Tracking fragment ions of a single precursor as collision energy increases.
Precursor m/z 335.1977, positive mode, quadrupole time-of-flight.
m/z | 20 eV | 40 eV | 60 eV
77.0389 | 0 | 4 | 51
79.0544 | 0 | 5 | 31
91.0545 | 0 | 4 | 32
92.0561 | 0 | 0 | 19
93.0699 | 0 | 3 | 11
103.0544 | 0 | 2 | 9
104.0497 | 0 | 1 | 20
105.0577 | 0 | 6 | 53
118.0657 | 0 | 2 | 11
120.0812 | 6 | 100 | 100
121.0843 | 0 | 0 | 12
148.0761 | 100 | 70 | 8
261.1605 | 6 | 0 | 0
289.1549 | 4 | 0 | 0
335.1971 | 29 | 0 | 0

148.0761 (C9H10NO+) dominates at low energy and 120.0812 (C8H10N+) at high energy.
- Precursor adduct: [M+H]+
- Major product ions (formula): 148.0761 C9H10NO+; 120.0812 C8H10N+; 118.0657 C8H8N+; 105.0577 C7H7N+; 104.0497 C7H6N+; 91.0545 C7H7+; 79.0544 C6H7+; 77.0389 C6H5+
- Suggest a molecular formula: C18H26N2O4
- Translate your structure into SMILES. CCOC(=O)CN(CC1CCCO1)C(=O)c1cccc(N(C)C)c1
